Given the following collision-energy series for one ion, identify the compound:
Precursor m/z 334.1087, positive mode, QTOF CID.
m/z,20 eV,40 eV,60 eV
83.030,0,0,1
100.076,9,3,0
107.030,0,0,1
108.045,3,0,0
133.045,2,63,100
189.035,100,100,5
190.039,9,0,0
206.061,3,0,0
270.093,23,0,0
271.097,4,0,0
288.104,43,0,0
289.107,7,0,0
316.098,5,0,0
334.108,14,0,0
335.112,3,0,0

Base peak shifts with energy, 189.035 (C11H6FO2+) first, then 133.045 (C9H6F+) at the top of the ramp.
adduct: [M+H]+
fragments: 288.104 C16H15FNO3+, 270.093 C16H13FNO2+, 189.035 C11H6FO2+, 133.045 C9H6F+
formula: C17H16FNO5
smiles: O=C(NC1(C(=O)O)CCOCC1)c1ccc(-c2ccc(F)cc2)o1
